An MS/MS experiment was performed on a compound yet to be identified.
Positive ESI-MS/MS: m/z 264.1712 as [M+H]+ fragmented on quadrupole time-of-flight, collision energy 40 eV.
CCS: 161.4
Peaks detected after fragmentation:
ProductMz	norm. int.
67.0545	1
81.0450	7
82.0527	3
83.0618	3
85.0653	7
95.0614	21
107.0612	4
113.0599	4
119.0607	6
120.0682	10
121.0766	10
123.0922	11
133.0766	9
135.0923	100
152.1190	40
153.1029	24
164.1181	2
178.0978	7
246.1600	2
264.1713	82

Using [M+H]+, the arithmetic 264.1712 - 1.0073 gives 263.1639 Da for M.
Exam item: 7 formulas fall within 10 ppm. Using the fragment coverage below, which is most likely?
C7H21N9S -0.5 ppm, 16%
C14H21N3O2 +2.1 ppm, 99%
C11H22FN3O3 -2.3 ppm, 13%
C12H26NO3P -4.2 ppm, 4%
C7H18FN9O +7.9 ppm, 91%
Going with C14H21N3O2 here - most fragments fit it, +2.1 ppm off, RDBE 6.
Subformula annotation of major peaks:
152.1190 C8H14N3+, loss of C6H8O2
135.0923 C8H11N2+, loss of C6H11NO2
133.0766 C8H9N2+, loss of C6H13NO2
123.0922 C7H11N2+, loss of C7H11NO2
121.0766 C7H9N2+, loss of C7H13NO2
120.0682 C7H8N2+, loss of C7H14NO2
95.0614 C5H7N2+, loss of C9H15NO2
Q: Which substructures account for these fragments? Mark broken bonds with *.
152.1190 *NCC1CCc2nccn2C1
135.0923 *CC1CCc2nccn2C1
133.0766 *CC1CCc2nccn2C1
123.0922 *C1CCc2nccn2C1
Best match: N-({5H,6H,7H,8H-imidazo[1,2-a]pyridin-6-yl}methyl)oxane-3-carboxamide (C14H21N3O2), SMILES O=C(NCC1CCc2nccn2C1)C1CCCOC1
